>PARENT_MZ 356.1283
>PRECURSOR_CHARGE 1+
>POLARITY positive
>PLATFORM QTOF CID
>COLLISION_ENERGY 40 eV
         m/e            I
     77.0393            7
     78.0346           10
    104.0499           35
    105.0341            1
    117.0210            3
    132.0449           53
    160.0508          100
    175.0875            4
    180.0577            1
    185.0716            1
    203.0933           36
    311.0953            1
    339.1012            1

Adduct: [M+H]+
Formula: C18H18ClN5O
Name: 6-[2-(3-chlorophenyl)piperazine-1-carbonyl]-1-methyl-1H-1,2,3-benzotriazole
Smiles: Cn1nnc2ccc(C(=O)N3CCNCC3c3cccc(Cl)c3)cc21
